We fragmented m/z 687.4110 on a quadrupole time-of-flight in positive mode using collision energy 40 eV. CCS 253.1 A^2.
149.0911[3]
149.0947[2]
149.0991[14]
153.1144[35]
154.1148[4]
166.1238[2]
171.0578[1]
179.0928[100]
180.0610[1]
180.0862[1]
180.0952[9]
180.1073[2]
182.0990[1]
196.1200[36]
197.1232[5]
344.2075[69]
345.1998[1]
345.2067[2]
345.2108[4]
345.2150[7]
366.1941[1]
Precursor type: [2M+H]+. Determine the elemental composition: C18H25N5O2. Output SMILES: COc1ccc(C)cc1C(C)NC(=O)NCCc1nnc2n1CCC2.
